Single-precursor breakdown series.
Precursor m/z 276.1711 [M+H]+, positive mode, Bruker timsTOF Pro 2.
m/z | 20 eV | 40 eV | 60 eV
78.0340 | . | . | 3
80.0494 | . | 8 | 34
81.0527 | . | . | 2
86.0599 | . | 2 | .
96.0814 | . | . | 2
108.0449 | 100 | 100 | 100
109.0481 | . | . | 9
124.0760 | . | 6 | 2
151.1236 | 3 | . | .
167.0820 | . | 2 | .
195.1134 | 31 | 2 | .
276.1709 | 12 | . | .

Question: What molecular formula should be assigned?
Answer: C15H21N3O2
Question: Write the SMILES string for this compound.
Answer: C1CCC(=O)N1C1CCN(C(=O)c2cccn2C)CC1
Question: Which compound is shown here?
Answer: 1-[1-(1-methyl-1H-pyrrole-2-carbonyl)piperidin-4-yl]pyrrolidin-2-one
